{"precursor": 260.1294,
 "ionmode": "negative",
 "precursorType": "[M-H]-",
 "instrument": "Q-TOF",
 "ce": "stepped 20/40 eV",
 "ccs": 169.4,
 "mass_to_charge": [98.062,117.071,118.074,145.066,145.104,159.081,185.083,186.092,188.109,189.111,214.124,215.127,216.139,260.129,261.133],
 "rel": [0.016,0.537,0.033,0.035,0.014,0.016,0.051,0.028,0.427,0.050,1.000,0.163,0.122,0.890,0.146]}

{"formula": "C15H19NO3", "smiles": "CCN(C(=O)c1ccc2c(c1)CCC2)C(C)C(=O)O"}
